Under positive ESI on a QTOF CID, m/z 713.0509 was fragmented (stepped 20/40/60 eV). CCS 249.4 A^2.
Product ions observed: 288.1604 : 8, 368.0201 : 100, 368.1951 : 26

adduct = [2M+Na]+
formula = C14H13F2NO3S2
